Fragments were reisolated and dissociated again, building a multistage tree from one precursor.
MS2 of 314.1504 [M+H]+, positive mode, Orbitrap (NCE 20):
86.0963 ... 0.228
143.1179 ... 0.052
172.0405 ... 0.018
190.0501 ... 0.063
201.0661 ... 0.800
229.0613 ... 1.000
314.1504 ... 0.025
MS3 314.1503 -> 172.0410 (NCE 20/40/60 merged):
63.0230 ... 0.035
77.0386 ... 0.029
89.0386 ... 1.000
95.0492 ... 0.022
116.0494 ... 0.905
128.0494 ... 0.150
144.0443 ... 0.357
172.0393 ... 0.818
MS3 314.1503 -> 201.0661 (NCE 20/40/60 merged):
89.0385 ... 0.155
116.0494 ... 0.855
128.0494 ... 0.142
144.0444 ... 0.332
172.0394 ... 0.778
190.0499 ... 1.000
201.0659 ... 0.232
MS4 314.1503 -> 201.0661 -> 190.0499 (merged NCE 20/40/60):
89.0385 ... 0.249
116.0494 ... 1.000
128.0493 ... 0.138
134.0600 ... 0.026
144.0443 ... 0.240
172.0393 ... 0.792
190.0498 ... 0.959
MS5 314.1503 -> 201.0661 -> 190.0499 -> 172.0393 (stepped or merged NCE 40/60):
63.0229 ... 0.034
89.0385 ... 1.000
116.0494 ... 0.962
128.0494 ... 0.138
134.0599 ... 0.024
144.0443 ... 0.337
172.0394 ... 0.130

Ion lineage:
C17H20N3O3+ -(C6H11NO)-> C11H9N2O2+
{"formula": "C17H19N3O3", "smiles": "CC1CCN(C(=O)CNC(=O)c2c[nH]c3ccccc3c2=O)C1"}
